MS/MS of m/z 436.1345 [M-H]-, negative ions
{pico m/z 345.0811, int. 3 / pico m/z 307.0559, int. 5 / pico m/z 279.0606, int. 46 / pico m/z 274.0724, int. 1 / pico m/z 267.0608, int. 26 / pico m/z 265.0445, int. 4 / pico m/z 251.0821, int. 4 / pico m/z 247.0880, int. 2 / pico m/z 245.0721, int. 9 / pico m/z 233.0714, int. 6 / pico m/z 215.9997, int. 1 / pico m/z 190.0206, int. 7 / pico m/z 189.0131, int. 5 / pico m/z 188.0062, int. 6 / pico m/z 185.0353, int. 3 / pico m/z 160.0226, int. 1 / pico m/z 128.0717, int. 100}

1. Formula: C23H23N3O4S
2. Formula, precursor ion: C23H22N3O4S-
3. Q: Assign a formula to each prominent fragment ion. 279.0606 C16H11N2OS-; 267.0608 C15H11N2OS-; 190.0206 C9H6N2OS-; 188.0062 C9H4N2OS-; 128.0717 C6H10NO2-
4. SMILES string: C1(C(=O)O)CCN(C(=O)CSc2nc3ccccc3c(=O)n2Cc2ccccc2)CC1
5. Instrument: Bruker timsTOF Pro 2
6. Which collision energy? 40 eV
7. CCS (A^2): 206.7
